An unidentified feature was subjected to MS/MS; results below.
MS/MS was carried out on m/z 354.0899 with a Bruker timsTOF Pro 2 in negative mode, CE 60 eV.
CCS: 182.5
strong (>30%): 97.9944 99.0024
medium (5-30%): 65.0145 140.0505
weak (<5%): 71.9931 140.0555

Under [M-H]-, neutral M equals 354.0899 + 1.0073 = 355.0972 Da.
Mass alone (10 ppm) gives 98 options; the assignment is C16H16F3N3OS, error +1.6 ppm, RDBE 9.
Can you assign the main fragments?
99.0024 C3H3N2S-, loss of C13H12F3NO
97.9944 C3H2N2S-, loss of C13H13F3NO
Assign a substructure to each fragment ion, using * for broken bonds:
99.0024 *Nc1nccs1
97.9944 *Nc1nccs1
Final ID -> FC(F)(F)c1ccc(CN(CC(=O)Nc2nccs2)C2CC2)cc1 | C16H16F3N3OS
